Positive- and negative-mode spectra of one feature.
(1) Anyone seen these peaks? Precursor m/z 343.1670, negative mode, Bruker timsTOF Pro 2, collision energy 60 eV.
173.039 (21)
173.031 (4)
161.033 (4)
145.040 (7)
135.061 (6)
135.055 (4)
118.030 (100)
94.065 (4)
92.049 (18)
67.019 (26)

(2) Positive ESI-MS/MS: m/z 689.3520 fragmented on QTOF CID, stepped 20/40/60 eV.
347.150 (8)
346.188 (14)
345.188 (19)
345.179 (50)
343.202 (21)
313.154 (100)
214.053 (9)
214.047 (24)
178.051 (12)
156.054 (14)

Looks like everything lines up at 344.1743 from 343.1670 as [M-H]-, 344.1724 from 689.3520 as [2M+H]+ neutral.
Top-ranked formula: C19H24N2O4. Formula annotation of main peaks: from the [M-H]- precursor, 145.040 C8H5N2O-; 135.055 C7H7N2O-; 118.030 C7H4NO-; 94.065 C6H8N-; 67.019 C4H3O-. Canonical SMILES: O(C)C(CC)(CC)CNC(=O)c1cccc(NC(=O)c2ccco2)c1. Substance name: N-{3-[(2-ethyl-2-methoxybutyl)carbamoyl]phenyl}furan-2-carboxamide.
